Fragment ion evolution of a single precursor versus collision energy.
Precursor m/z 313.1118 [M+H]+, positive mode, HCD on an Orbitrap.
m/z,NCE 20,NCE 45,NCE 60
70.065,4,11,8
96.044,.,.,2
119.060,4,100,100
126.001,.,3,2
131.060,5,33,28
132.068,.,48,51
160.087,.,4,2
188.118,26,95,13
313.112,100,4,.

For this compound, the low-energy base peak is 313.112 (C16H17N4OS+) and the high-energy base peak is 119.060 (C7H7N2+).
Q: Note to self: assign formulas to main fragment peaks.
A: 188.118 C11H14N3+, 132.068 C8H8N2+, 131.060 C8H7N2+, 119.060 C7H7N2+, 70.065 C4H8N+
Q: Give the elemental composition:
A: C16H16N4OS
Q: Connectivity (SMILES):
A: O=C(Nc1cccs1)N(Cc1cnc2ccccn12)C1CC1
